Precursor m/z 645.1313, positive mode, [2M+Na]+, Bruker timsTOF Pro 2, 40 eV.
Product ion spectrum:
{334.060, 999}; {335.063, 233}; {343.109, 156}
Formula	C16H10FN3O3
Fragments	334.060 C16H10FN3NaO3+
